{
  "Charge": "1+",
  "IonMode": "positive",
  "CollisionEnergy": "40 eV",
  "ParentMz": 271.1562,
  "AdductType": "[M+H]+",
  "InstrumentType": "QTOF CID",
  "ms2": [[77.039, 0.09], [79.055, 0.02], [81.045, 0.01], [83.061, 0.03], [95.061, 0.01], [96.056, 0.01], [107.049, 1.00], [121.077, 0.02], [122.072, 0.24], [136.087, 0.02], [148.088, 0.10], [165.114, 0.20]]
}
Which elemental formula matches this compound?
C15H18N4O
Deduced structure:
Oc1ccc(CN2CCN(c3cccnn3)CC2)cc1
